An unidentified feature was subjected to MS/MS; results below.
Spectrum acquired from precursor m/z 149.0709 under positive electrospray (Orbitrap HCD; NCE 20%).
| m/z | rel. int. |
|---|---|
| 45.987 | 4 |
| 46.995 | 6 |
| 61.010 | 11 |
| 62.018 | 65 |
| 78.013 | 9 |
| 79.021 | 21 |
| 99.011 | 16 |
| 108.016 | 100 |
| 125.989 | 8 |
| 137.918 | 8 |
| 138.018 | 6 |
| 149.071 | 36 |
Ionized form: [M+H-H2O]+
Deduce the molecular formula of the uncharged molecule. C8H10N2O2
2D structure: O=C(O)c1n[nH]c2c1CCCC2
What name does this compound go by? 4,5,6,7-Tetrahydro-1H-indazole-3-carboxylic acid
